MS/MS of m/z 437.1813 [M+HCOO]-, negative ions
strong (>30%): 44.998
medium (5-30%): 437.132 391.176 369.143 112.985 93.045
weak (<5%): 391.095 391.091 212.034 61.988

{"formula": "C20H23F3N4O", "neutral_losses": "CH2O2 (formic acid from the adduct) to 391.176", "groups": "amide, aniline nitrogen, benzene ring, piperidine, pyrrolidine, pyrazole, trifluoromethyl", "smiles": "O=C(c1ccc(C(F)(F)F)cc1N1CCCC1)N1CCC(c2cn[nH]c2)CC1", "instrument": "Orbitrap ID-X", "collision_energy": "stepped or merged NCE 15/20/60"}
